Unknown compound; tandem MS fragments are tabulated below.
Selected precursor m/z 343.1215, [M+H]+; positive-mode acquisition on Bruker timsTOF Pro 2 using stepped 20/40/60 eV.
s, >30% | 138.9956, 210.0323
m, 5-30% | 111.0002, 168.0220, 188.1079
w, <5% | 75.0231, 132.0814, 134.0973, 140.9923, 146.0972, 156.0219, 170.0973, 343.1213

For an [M+H]+ ion, the uncharged species has mass 343.1215 - 1.0073 = 342.1142 Da.
Elemental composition C19H19ClN2O2 (+2.1 ppm, RDBE 11), picked from 78 formulas within 10 ppm.
Key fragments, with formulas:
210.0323 C10H9ClNO2+, loss of C9H11N
188.1079 C12H14NO+, loss of C7H6ClNO
170.0973 C12H12N+, loss of C7H8ClNO2
168.0220 C8H7ClNO+, loss of C11H13NO
138.9956 C7H4ClO+, loss of C12H16N2O
111.0002 C6H4Cl+, loss of C13H16N2O2
Confirmed: O=C(CCNC(=O)c1ccccc1Cl)Nc1ccc2c(c1)CCC2 (C19H19ClN2O2).
